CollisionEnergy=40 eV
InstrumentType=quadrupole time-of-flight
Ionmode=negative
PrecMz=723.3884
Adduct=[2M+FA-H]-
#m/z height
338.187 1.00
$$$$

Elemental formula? C20H25N3O2
Write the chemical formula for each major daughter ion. 338.187 C20H24N3O2-
